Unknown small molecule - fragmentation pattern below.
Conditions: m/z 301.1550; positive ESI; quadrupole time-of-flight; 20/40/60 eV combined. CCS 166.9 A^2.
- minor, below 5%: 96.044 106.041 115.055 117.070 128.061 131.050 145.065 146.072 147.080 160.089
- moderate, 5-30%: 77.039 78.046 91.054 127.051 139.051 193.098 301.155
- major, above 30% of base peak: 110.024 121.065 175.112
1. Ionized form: [M+H]+
2. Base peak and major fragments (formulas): 193.098 C10H13N2O2+; 175.112 C12H15O+; 139.051 C6H7N2O2+; 121.065 C8H9O+; 110.024 C5H4NO2+
3. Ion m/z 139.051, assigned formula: C6H7N2O2+
4. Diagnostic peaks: 121.065 = methoxybenzyl, 91.054 = benzyl/tropylium, 77.039 = phenyl
5. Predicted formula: C17H20N2O3
6. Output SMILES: c1(OC)ccc(CC2CCCN2C(=O)c2cc(C)on2)cc1
7. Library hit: 3-{2-[(4-methoxyphenyl)methyl]pyrrolidine-1-carbonyl}-5-methyl-1,2-oxazole
